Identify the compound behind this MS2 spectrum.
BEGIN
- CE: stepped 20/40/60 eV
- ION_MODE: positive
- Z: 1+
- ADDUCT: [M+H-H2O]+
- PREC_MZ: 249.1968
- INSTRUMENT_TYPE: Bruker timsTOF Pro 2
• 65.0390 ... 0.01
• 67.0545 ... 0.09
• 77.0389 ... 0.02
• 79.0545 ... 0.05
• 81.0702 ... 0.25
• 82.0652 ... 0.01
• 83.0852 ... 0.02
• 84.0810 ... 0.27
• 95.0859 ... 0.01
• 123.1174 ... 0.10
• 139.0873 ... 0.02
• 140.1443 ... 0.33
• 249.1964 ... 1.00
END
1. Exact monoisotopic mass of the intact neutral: 266.1994
2. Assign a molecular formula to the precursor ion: C15H25N2O+
3. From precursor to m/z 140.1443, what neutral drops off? C6H7NO
4. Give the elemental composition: C15H26N2O2
5. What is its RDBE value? 4
6. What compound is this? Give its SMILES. O=C(NCC1(CO)CC1)NC1CC1C1CCCCC1
7. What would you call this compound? 1-(2-cyclohexylcyclopropyl)-3-{[1-(hydroxymethyl)cyclopropyl]methyl}urea
